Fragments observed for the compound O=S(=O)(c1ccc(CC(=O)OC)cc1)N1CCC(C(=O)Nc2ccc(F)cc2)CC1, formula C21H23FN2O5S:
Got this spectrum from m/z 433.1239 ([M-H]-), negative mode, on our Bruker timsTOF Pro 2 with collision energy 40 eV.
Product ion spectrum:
s [over 30%]: 228.034 [C9H10NO4S-]
m [5 to 30%]: 149.061 [C9H9O2-], 196.008, 213.023 [C9H9O4S-]
w [up to 5%]: 104.051 [C7H6N-], 110.041 [C6H5FN-], 148.053 [C9H8O2-], 164.048, 164.072, 180.997 [C8H5O3S-], 221.109 [C12H14FN2O-], 401.101 [C20H18FN2O4S-]
CCS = 192.9
